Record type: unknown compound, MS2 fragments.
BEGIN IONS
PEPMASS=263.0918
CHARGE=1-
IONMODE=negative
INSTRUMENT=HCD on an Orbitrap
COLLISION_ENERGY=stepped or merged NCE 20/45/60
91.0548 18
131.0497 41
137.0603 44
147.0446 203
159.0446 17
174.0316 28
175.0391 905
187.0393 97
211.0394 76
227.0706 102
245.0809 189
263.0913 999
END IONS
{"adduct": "[M-H]-", "formula": "C14H16O5", "name": "(+)-Peusedanol", "smiles": "CC(C)(O)C(O)Cc1cc2ccc(=O)oc2cc1O"}
